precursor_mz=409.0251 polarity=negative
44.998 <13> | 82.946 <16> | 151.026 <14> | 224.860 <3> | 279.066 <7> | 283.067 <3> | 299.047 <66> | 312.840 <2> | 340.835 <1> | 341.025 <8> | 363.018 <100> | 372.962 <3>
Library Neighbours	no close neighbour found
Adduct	[M+HCOO]-
Formula	C12H20Cl4N2O2
Rdbe	2
Smiles	O=C(NCCCCCCCCNC(=O)C(Cl)Cl)C(Cl)Cl
Instrument	Orbitrap ID-X
Collision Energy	NCE 15/20/60 merged
